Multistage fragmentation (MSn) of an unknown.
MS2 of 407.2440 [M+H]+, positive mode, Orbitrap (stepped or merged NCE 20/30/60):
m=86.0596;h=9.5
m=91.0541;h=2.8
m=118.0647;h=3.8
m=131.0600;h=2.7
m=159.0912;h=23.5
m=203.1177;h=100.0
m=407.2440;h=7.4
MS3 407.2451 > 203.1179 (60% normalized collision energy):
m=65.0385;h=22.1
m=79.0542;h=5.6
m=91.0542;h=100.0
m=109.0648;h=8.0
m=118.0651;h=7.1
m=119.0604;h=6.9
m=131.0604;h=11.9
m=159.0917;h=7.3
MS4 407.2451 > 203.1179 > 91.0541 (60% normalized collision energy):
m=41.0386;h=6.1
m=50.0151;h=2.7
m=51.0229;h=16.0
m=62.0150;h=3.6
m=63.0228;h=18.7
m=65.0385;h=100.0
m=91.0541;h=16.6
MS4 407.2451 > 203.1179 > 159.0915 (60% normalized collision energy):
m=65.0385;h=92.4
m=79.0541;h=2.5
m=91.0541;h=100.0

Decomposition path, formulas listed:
C24H31N4O2+ -(C12H16N2O)-> C12H15N2O+ -(C5H8N2O)-> C7H7+
C24H31N4O2+ -(C12H16N2O)-> C12H15N2O+ -(C2H4O)-> C10H11N2+
formula: C24H30N4O2
smiles: Cc1ccc(N=C(C(=Nc2ccc(C)cc2)N2CCOCC2)N2CCOCC2)cc1
